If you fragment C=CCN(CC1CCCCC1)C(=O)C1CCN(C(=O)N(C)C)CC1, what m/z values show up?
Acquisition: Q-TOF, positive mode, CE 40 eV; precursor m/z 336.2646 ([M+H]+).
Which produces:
97.102 26 (C7H13+); 110.061 11 (C6H8NO+); 112.077 12 (C6H10NO+); 152.108 61 (C9H14NO+); 154.160 24 (C10H20N+); 195.114 29 (C10H15N2O2+); 248.202 100 (C16H26NO+); 291.208 58 (C17H27N2O2+)
